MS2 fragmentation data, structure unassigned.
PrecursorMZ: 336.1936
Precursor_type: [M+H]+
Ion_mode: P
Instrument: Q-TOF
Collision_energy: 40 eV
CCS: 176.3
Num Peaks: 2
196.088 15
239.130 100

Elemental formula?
C18H21N7
Write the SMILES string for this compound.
CCc1nncn1CCNc1nc(-c2cccnc2)nc2c1CCC2
